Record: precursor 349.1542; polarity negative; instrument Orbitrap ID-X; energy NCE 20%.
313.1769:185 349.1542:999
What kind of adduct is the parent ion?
[M+Cl]-
Formula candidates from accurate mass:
C21H24F2 (+0.6 ppm), C16H22N6O (-2.3 ppm), C13H28F2N2O2S (+2.7 ppm), C18H31ClS (+4.1 ppm); 11 CHNOPSFCl formulas within 5 ppm
Give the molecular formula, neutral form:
C16H22N6O
So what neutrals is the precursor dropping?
ClH (hydrogen chloride) to 313.1769
Unsaturation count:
9
Functional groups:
amide; pyrazole
Elucidated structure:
O=C(NCCNc1ccc(-n2cccn2)nn1)C1CCCCC1
Compound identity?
N-(2-((6-(1H-pyrazol-1-yl)pyridazin-3-yl)amino)ethyl)cyclohexanecarboxamide
